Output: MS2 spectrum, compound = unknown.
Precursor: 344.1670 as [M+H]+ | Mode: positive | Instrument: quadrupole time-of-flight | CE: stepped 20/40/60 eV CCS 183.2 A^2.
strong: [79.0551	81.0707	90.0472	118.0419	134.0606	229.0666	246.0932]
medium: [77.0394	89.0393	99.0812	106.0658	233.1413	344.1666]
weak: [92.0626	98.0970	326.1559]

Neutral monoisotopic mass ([M+H]+): 344.1670 - 1.0073 = 343.1597 Da
Taking C20H22FNO3 from the 47 candidates at 10 ppm (+3.9 ppm error, RDBE 10).
Peak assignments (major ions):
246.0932 C14H13FNO2+, loss of C6H10O
233.1413 C14H19NO2+, loss of C6H4FO
229.0666 C14H10FO2+, loss of C6H13NO
118.0419 C8H6O+, loss of C12H17FNO2
99.0812 C6H11O+, loss of C14H12FNO2
92.0626 C7H8+, loss of C13H15FNO3
81.0707 C6H9+, loss of C14H14FNO3
Compound: N-(1-cyclopropyl-3-hydroxypropyl)-3-[(3-fluorophenoxy)methyl]benzamide. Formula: C20H22FNO3. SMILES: O=C(NC(CCO)C1CC1)c1cccc(COc2cccc(F)c2)c1.
